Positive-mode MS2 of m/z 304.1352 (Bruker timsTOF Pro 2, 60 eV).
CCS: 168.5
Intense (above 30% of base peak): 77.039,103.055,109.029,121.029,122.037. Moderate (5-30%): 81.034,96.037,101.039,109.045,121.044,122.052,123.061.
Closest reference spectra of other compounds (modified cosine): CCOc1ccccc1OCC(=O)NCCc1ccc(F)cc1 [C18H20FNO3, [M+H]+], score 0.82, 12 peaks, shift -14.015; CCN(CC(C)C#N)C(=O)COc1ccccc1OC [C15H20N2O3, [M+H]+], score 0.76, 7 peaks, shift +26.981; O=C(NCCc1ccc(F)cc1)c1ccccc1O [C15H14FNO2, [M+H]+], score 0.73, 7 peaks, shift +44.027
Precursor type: [M+H]+
Neutral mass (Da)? 303.1271
What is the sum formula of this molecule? C17H18FNO3
Detected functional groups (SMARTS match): amide, methoxy, benzene ring, aryl fluoride
Annotated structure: COc1ccccc1OCC(=O)NCCc1ccc(F)cc1
